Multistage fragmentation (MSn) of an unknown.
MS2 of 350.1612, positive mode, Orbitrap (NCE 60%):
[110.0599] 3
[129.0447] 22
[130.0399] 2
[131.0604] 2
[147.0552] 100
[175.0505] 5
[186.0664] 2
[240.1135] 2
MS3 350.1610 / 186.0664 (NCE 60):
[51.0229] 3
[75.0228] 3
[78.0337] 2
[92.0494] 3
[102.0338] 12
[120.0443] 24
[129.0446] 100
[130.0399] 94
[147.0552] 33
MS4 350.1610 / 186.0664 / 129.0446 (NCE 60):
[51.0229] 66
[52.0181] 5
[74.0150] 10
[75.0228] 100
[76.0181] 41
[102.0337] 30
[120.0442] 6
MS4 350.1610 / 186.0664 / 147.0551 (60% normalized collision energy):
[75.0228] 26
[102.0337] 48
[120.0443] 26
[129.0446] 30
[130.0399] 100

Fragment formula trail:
C19H20N5O2+, minus C9H12N2O gives C10H8N3O+, minus C2H3NO gives C8H5N2+
C19H20N5O2+, minus C9H12N2O gives C10H8N3O+, minus C2HN gives C8H7N2O+
Adduct: [M+H]+
Formula: C19H19N5O2
Smiles: Cc1ccc(OC2CCCN(C(=O)c3cnc4ccccc4n3)C2)nn1
